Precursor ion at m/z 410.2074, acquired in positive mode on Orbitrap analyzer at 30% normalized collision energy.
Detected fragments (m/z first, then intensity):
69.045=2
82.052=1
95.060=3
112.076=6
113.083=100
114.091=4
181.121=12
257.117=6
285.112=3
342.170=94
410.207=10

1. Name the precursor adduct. [M+H]+
2. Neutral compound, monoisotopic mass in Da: 409.2002
3. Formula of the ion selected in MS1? C23H28N3O4+
4. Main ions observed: 342.170 C20H24NO4+, 181.121 C9H15N3O+, 113.083 C6H11NO+
5. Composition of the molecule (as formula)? C23H27N3O4
6. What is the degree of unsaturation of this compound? 12
7. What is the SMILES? Cc1c(OC(C)C(=O)NCCCn2ccnc2)ccc2c3c(c(=O)oc12)CCCC3
8. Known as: N-[3-(1H-imidazol-1-yl)propyl]-2-[(4-methyl-6-oxo-7,8,9,10-tetrahydro-6H-benzo[c]chromen-3-yl)oxy]propanamide
